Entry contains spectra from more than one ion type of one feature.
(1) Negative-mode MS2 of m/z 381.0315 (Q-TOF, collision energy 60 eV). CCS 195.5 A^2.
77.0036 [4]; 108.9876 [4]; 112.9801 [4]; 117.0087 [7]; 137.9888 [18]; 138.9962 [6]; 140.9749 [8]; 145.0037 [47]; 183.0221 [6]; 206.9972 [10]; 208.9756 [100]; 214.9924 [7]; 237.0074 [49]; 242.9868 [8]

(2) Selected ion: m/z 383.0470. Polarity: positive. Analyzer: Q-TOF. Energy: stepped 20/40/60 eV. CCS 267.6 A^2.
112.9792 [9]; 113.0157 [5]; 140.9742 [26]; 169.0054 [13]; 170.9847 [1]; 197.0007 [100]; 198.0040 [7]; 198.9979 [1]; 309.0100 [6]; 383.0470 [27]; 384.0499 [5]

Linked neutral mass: 382.0388 from 381.0315 as [M-H]-; 382.0397 from 383.0470 as [M+H]+
Formula: C16H15ClN2O5S
Fragments: from the [M+H]+ precursor, 309.0100 C13H10ClN2O3S+; 197.0007 C9H6ClO3+; 169.0054 C8H6ClO2+; 140.9742 C6H2ClO2+; 112.9792 C5H2ClO+
Name: ethyl 2-[2-(8-chloro-2,3-dihydro-1,4-benzodioxine-6-amido)-1,3-thiazol-4-yl]acetate
Smiles: CCOC(=O)Cc1csc(NC(=O)c2cc(Cl)c3c(c2)OCCO3)n1
